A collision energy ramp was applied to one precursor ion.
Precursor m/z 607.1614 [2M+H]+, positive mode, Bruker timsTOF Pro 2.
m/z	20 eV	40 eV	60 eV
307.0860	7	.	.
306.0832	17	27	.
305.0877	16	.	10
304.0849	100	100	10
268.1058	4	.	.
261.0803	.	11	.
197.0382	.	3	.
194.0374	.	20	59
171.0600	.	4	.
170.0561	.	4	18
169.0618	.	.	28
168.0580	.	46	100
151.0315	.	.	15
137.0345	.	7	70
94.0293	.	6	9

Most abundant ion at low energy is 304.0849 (C15H15ClN3O2+); at high energy it is 168.0580 (C9H11ClN+).
1. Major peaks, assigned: 304.0849 C15H15ClN3O2+; 194.0374 C10H9ClNO+; 168.0580 C9H11ClN+; 151.0315 C9H8Cl+; 137.0345 C6H5N2O2+
2. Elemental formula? C15H14ClN3O2
3. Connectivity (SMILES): NC(=O)c1c[nH]c(C(=O)N2CCc3c(Cl)cccc3C2)c1
